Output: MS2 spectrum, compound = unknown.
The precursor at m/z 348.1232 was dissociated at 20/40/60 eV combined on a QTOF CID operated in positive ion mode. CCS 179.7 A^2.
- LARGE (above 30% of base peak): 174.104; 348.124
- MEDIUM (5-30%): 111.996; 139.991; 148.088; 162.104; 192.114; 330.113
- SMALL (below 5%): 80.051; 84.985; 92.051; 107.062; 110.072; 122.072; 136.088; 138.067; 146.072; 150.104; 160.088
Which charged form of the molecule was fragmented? [M+H]+
Which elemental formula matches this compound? C16H18ClN5O2
What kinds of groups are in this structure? amide, pyridine, aryl chloride
What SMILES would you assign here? c1(C2CC2)n[nH]c(C2CCC(CNC(=O)c3ccncc3Cl)O2)n1
